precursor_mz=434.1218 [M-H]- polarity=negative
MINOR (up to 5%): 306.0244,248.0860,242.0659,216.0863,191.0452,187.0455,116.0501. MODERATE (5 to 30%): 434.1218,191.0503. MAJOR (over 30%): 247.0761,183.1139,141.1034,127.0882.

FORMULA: C20H25N3O4S2
FRAGMENTS: 247.0761 C9H15N2O4S-; 183.1139 C9H15N2O2-; 141.1034 C7H13N2O-; 127.0882 C6H11N2O-
SMILES: CC(=O)N1CCN(C(=O)C(C)S(=O)(=O)Cc2csc(Cc3ccccc3)n2)CC1
INSTRUMENT: Bruker timsTOF Pro 2
COLLISION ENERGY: stepped 20/40/60 eV
CCS: 192.7
